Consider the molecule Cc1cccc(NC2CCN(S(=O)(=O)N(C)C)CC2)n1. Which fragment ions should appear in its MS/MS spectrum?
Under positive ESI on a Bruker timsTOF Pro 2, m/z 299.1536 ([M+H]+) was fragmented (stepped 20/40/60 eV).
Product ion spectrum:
tall (>30%) at m/z 108.0117; 299.1545.
medium (5-30%) at m/z 82.0653; 84.0810; 92.0497; 109.0763; 137.0384; 171.0227; 191.0854; 254.0962.
short (<5%) at m/z 80.0496; 107.0607; 148.0429.
Ion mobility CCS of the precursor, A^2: 163.0
